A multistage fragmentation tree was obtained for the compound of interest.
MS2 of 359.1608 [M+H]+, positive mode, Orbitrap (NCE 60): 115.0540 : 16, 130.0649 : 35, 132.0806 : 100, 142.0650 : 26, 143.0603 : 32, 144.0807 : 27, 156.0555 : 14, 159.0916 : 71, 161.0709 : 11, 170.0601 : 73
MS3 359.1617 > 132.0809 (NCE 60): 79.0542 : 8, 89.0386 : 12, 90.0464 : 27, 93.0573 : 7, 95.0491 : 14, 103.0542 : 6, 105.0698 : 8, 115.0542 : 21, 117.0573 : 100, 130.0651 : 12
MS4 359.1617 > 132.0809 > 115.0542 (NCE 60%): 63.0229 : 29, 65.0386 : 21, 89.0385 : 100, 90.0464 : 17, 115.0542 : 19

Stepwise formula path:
C20H19N6O+ -(C11H9N5O)-> C9H10N+ -(H3N)-> C9H7+
Formula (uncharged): C20H18N6O. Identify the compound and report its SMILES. c1cccc2c(CC(N)C(=O)NN=Cc3ccc4nccnc4c3)c[nH]c12. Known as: Rhosin.
